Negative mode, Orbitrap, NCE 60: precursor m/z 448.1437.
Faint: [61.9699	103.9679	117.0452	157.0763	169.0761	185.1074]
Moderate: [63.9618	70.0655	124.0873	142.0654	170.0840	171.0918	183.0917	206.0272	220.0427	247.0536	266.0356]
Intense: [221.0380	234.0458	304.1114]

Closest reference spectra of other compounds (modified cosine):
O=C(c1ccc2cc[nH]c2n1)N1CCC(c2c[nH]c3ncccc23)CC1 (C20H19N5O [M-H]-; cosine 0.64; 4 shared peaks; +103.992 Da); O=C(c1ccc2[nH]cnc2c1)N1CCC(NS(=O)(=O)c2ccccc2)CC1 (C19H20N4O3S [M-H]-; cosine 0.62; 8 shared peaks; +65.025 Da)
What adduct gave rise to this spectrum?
[M-H]-
Composition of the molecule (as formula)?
C23H23N5O3S
Note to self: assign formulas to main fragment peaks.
304.1114 C15H18N3O2S-; 247.0536 C12H11N2O2S-; 221.0380 C10H9N2O2S-; 206.0272 C10H8NO2S-; 124.0873 C6H10N3-
Inferred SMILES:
CC1=C(c2ccccc2)S(=O)(=O)N=C1N1CCCN(C(=O)Nc2cccc(C#N)c2)CC1
Compound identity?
N-(3-CYANOPHENYL)-4-(4-METHYL-1,1-DIOXIDO-5-PHENYL-3-ISOTHIAZOLYL)-1,4-DIAZEPANE-1-CARBOXAMIDE
